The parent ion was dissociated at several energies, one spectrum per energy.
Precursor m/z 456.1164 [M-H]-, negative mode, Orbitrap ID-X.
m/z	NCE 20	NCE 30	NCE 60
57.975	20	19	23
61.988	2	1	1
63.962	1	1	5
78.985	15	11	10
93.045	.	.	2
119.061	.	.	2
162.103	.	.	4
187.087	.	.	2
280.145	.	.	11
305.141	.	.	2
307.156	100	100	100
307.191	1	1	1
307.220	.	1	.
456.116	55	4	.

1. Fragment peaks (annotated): 78.985 CH3O2S-, 57.975 CNS-
2. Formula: C21H23N5O3S2
3. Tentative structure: C1(Nc2ccc(C(=O)N3CCN(c4ccccn4)CC3)cc2)=NC2CS(=O)(=O)CC2S1
